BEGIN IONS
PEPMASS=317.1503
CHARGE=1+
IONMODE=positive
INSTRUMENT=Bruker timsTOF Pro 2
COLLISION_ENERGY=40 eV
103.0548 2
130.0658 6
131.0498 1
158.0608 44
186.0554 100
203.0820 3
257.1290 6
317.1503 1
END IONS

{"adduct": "[M+H]+", "formula": "C17H20N2O4", "groups": "ester; amide; methoxy; pyridine; furan", "smiles": "CCC(C)(NC(=O)c1ccc(-c2ccco2)nc1C)C(=O)OC"}
